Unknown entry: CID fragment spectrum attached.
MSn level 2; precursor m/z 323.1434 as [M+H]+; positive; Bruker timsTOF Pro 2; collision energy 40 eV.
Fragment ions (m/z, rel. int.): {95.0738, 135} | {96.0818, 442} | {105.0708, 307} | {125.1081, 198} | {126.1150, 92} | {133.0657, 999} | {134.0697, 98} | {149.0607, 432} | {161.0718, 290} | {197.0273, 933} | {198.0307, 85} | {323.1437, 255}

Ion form [M+H]+; neutral M computed as 323.1434 - 1.0073 = 322.1361.
44 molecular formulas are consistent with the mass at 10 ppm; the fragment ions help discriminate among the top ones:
C16H22N2O3S +3.1 ppm, 98%
C10H23N6O2PS +6.3 ppm, 88%
C9H19FN8O2S +7.9 ppm, 88%
C13H18N6O4 -8.8 ppm, 75%
Fragment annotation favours C16H22N2O3S, with a +3.1 ppm error and RDBE of 7.
Top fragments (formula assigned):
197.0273 C9H9O3S+, loss of C7H14N2
133.0657 C9H9O+, loss of C7H14N2O2S
125.1081 C7H13N2+, loss of C9H10O3S
105.0708 C8H9+, loss of C8H14N2O3S
96.0818 C6H10N+, loss of C10H13NO3S
95.0738 C6H9N+, loss of C10H14NO3S
Cleaved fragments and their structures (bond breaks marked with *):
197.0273 *S(=O)(=O)c1ccc2c(c1)CCCO2
133.0657 *c1ccc2c(c1)CCCO2
125.1081 *N1CCCC2CNCC21
96.0818 *CCC1CNCC1*
It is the C16H22N2O3S compound drawn as O=S(=O)(c1ccc2c(c1)CCCO2)N1CCCC2CNCC21.
